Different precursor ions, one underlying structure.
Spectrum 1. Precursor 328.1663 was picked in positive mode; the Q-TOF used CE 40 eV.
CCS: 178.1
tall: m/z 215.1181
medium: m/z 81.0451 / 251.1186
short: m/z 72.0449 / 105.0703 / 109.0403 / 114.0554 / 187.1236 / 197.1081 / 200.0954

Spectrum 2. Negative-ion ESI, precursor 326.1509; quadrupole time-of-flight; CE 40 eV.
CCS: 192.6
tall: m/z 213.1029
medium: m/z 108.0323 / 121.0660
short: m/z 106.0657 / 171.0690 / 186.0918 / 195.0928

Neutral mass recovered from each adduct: 327.1590 from 328.1663 as [M+H]+; 327.1582 from 326.1509 as [M-H]-.
Formula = C18H21N3O3
Fragments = from the [M+H]+ precursor, 251.1186 C16H15N2O+, 215.1181 C13H15N2O+, 114.0554 C5H8NO2+, 109.0403 C5H5N2O+, 81.0451 C4H5N2+
Smiles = CC(=O)NCCC(=O)Nc1cccnc1Oc1cccc(C)c1C
